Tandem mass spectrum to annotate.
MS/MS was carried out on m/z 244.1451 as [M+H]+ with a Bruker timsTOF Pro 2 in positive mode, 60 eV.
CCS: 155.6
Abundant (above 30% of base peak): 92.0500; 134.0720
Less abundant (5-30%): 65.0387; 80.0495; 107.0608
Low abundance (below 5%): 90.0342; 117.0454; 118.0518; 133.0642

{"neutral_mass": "243.1372", "precursor_ion": "C14H18N3O+", "fragments": "134.0720 C7H8N3+; 117.0454 C7H5N2+", "formula": "C14H17N3O", "rdbe": "8", "smiles": "CC(=O)Nc1nc2ccccc2n1C1CCCC1", "name": "N-(1-cyclopentyl-1H-1,3-benzodiazol-2-yl)acetamide"}
